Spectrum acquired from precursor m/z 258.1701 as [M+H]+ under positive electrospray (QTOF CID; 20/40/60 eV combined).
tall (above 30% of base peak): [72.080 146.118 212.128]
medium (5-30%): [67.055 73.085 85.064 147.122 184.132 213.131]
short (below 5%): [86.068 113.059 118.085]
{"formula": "C13H23NO4", "groups": "ester; amide", "smiles": "N(C)(C(=O)C1CCOCC1)C(C)(C)C(=O)OCC"}
